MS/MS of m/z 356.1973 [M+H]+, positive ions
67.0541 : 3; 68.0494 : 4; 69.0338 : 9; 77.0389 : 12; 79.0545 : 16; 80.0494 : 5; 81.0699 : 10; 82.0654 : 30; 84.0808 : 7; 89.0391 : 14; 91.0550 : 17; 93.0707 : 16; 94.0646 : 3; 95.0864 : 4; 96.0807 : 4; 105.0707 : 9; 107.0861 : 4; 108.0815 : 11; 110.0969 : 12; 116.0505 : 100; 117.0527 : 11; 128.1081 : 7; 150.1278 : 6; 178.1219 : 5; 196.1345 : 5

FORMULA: C20H25N3O3
FRAGMENTS: 116.0505 C8H6N+, 91.0550 C7H7+, 82.0654 C5H8N+
RDBE: 10
SMILES: C(C(=O)N1CCC(CC2OCCC2C(N)=O)CC1)c1cccc(C#N)c1
INSTRUMENT: Bruker timsTOF Pro 2
COLLISION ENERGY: 60 eV
CCS: 178.9
